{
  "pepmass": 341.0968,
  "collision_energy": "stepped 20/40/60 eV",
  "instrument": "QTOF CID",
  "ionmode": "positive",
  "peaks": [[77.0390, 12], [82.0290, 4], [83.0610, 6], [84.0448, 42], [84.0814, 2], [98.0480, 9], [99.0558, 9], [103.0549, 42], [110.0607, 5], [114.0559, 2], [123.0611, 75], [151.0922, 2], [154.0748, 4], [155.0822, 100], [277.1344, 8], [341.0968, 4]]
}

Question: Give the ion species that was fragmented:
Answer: [M+H]+
Question: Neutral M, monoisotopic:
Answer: 340.0893
Question: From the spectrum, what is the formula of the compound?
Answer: C15H17FN2O4S
Question: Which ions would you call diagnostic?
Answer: 77.0390 = phenyl
Question: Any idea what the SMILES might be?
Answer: Cc1cc(NC(=O)C(C)S(=O)(=O)C(C)c2ccccc2F)on1
